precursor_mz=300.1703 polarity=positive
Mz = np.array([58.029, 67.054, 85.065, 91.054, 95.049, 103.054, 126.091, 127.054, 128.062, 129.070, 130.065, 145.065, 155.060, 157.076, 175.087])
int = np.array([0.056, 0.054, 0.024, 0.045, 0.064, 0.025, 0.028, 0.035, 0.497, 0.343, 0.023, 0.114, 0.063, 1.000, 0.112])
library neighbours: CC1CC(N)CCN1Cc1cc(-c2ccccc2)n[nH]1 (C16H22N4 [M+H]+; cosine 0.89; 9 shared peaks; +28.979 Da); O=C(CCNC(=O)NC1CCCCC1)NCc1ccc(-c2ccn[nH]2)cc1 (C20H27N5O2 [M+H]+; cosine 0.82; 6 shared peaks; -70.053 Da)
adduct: [M+H]+
formula: C17H21N3O2
fragments: 157.076 C10H9N2+, 155.060 C10H7N2+, 95.049 C6H7O+, 67.054 C5H7+, 58.029 C2H4NO+
smiles: CN(Cc1cc(-c2ccccc2)n[nH]1)C(=O)C1(O)CCCC1
instrument: Orbitrap ID-X
collision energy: NCE 60%
